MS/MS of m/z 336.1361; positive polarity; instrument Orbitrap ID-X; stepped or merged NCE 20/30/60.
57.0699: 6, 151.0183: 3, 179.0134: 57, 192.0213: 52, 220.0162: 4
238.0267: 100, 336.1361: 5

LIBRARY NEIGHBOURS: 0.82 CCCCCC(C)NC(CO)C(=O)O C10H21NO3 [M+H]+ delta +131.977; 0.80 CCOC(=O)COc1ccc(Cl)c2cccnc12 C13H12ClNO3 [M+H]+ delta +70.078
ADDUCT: [M+H]+
NEUTRAL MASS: 335.1288
CANDIDATE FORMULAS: C18H22ClNO3 (0.0 ppm), C11H21F4N3O2S (-0.7 ppm), C14H23FNO5P (-2.9 ppm), C10H20F3N3O6 (-4.8 ppm); 29 CHNOPSFCl formulas within 5 ppm
FORMULA: C18H22ClNO3
CLASS: Phenoxyacetic acid derivatives
GROUPS: ester, benzene ring, pyridine, aryl chloride
NAME: Cloquintocet-mexyl
SMILES: CCCCCC(C)OC(=O)COc1ccc(Cl)c2cccnc12
